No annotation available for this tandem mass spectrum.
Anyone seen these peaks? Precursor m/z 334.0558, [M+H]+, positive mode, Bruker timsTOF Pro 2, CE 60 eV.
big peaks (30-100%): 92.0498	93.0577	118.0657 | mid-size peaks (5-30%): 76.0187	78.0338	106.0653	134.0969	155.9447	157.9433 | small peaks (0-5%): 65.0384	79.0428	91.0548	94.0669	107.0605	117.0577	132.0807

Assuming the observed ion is [M+H]+, M is 334.0558 - 1.0073 = 333.0485 Da.
The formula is C15H16BrN3O (+2.6 ppm, RDBE 9).
Key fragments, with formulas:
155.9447 C5H3BrN+, loss of C10H14N2O
134.0969 C9H12N+, loss of C6H5BrN2O
132.0807 C9H10N+, loss of C6H7BrN2O
118.0657 C8H8N+, loss of C7H9BrN2O
117.0577 C8H7N+, loss of C7H10BrN2O
93.0577 C6H7N+, loss of C9H10BrN2O
92.0498 C6H6N+, loss of C9H11BrN2O
78.0338 C5H4N+, loss of C10H13BrN2O
76.0187 C5H2N+, loss of C10H15BrN2O
Interpreted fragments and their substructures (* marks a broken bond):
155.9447 *c1cncc(Br)c1
134.0969 *C(c1ccccn1)C(C)C
132.0807 *C(c1ccccn1)C(C)C
93.0577 *C(*)c1ccccn1
Formula C15H16BrN3O - structure CC(C)C(NC(=O)c1cncc(Br)c1)c1ccccn1.
